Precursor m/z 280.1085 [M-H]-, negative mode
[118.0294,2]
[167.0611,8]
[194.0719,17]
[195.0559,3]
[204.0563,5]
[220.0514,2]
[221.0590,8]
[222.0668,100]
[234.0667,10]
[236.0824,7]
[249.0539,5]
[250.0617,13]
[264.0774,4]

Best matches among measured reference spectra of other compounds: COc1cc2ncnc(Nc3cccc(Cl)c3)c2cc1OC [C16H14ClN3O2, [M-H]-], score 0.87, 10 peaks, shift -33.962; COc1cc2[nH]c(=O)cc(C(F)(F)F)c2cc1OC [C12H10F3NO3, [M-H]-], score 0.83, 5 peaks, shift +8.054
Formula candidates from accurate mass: C13H19ClF3N (-0.1 ppm), C16H15N3O2 (-2.3 ppm), C9H20FN5S2 (+4.8 ppm); 11 CHNOPSFCl formulas within 5 ppm
Identify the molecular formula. C16H15N3O2
double_bond_equivalents: 11
Annotation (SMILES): COc1cc2ncnc(Nc3ccccc3)c2cc1OC
MS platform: Orbitrap ID-X
Which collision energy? NCE 60
